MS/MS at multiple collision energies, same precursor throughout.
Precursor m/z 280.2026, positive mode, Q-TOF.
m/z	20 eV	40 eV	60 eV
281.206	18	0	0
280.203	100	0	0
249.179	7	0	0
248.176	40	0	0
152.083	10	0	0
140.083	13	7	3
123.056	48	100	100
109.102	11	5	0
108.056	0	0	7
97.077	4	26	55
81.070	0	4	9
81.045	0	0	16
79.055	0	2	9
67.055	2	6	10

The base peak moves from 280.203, C15H26N3O2+, at the lowest energy to 123.056, C6H7N2O+, at the highest.
1. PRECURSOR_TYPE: [M+H]+
2. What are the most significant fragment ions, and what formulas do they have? 248.176 C14H22N3O+; 140.083 C6H10N3O+; 123.056 C6H7N2O+; 109.102 C8H13+; 97.077 C5H9N2+; 81.045 C4H5N2+; 67.055 C5H7+
3. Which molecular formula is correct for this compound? C15H25N3O2
4. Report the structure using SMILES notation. COCCC1(CNC(=O)c2cc(C)nn2C)CCCC1
